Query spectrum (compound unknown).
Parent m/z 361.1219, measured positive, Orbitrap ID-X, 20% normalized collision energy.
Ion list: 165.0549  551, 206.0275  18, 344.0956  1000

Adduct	[M+H]+
Formula	C18H20N2O4S
Smiles	COc1ccc(C(=O)Nc2sc3c(c2C(N)=O)CCCC3)cc1OC
